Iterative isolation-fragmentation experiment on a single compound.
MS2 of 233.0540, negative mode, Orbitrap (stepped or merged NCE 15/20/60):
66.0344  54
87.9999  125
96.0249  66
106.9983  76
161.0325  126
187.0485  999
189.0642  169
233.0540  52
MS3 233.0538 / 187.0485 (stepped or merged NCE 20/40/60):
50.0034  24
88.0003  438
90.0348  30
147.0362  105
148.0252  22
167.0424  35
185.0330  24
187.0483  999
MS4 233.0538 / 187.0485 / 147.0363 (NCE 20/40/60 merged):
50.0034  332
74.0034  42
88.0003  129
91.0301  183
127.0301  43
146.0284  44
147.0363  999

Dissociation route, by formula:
C9H8F3N2O2-, minus CH2O2 gives C8H6F3N2-, minus F2H2 gives C8H4FN2-
Q: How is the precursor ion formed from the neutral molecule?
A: [M-H]-
Q: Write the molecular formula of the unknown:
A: C9H9F3N2O2
Q: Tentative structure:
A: O=C(O)c1c(C(F)(F)F)nc2n1CCCC2
